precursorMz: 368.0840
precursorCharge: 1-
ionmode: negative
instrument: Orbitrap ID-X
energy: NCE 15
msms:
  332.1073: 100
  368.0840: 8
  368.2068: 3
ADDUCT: [M+Cl]-
NEUTRAL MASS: 333.1147
FORMULA: C16H19N3O3S
NEUTRAL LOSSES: ClH (hydrogen chloride) to 332.1073
GROUPS: amide, sulfone, pyridine
SMILES: CC1(C)CC(NC(=O)c2ccnc3ccncc23)CCS1(=O)=O
